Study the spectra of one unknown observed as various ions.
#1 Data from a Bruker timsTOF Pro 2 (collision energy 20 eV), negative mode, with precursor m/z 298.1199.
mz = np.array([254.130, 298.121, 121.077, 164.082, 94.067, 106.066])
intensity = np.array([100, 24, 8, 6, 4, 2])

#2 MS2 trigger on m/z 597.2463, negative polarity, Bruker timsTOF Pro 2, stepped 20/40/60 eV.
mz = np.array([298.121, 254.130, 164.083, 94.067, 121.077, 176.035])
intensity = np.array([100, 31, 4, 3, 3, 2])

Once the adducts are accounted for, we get 299.1272 from 298.1199 as [M-H]-; 299.1268 from 597.2463 as [2M-H]-.
Formula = C16H17N3O3
Fragments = from the [2M-H]- precursor, 298.121 C16H16N3O3-, 254.130 C15H16N3O-, 164.083 C8H10N3O-, 94.067 C6H8N-
Smiles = c1(NC(=O)c2c(C3CC3)cnn2C)ccc(C)c(C(=O)O)c1
